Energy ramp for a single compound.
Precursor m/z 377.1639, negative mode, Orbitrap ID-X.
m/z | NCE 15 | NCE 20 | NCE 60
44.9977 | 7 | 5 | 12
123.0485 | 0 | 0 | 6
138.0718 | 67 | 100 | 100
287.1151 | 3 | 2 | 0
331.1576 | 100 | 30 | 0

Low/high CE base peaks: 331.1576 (C17H20FN4O2-) / 138.0718 (C8H9FN-).
Q: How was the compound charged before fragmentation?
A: [M+HCOO]-
Q: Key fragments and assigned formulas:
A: 331.1576 C17H20FN4O2-; 138.0718 C8H9FN-
Q: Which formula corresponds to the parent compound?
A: C17H21FN4O2
Q: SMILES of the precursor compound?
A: CCc1ccc(NC(=O)Nc2cnn(CC3CCCO3)c2)cc1F
